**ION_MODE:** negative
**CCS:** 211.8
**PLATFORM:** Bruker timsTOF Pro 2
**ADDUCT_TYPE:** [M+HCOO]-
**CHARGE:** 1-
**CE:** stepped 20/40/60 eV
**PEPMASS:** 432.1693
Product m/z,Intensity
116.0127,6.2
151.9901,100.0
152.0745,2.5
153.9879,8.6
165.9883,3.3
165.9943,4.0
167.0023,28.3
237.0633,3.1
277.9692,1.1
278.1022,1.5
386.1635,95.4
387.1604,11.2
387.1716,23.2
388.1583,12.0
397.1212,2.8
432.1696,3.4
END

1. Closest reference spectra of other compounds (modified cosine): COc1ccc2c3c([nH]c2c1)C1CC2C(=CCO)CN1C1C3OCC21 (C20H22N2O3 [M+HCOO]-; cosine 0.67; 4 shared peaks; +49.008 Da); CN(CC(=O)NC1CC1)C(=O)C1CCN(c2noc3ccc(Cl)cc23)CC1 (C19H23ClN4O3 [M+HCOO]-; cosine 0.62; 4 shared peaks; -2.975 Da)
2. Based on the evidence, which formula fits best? C21H26ClN3O2
3. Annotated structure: O=C(NCC(C1CC1)C1CC1)C1CCN(c2noc3ccc(Cl)cc23)CC1
